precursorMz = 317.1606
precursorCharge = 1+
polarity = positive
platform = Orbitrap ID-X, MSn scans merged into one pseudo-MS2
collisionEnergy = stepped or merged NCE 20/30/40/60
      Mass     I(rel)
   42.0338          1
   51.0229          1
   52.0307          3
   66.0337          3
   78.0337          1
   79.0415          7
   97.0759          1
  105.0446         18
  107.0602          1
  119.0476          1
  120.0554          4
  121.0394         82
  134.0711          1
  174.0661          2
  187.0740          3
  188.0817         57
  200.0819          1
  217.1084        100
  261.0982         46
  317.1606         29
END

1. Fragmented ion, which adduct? [M+H]+
2. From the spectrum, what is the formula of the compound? C16H20N4O3
3. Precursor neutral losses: C5H8O2 (a Boc group, as isobutene + CO2) to 217.1084
4. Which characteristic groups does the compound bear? carbamate; pyridine
5. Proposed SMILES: CC(C)(C)OC(=O)N1CC(Cc2nc(-c3ccncc3)no2)C1
